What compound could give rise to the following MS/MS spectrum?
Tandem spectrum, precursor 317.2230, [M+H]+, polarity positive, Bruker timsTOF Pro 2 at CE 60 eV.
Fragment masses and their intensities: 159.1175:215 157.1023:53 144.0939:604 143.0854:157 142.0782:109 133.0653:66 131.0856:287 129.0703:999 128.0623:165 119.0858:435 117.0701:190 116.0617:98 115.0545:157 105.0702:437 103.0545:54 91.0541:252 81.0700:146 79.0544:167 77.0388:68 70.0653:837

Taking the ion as [M+H]+, the neutral mass is 317.2230 - 1.0073 = 316.2157 Da.
12 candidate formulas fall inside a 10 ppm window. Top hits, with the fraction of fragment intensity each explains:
C12H28N8S -0.1 ppm, 43%
C19H28N2O2 +2.0 ppm, 98%
C12H25FN8O +6.9 ppm, 61%
C14H26F2N6 -9.4 ppm, 63%
C17H27F3N2 +9.8 ppm, 43%
Of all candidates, C19H28N2O2 explains the product ions best (+2.0 ppm, RDBE 7).
Proposed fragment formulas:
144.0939 C11H12+, loss of C8H17N2O2
131.0856 C10H11+, loss of C9H18N2O2
129.0703 C10H9+, loss of C9H20N2O2
119.0858 C9H11+, loss of C10H18N2O2
105.0702 C8H9+, loss of C11H20N2O2
91.0541 C7H7+, loss of C12H22N2O2; benzyl/tropylium
70.0653 C4H8N+, loss of C15H21NO2; pyrrolinium (proline/pyrrolidine immonium)
We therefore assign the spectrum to Cc1cccc(C2CCCN2C(=O)NC2CCC(O)CC2)c1C, a compound of formula C19H28N2O2.
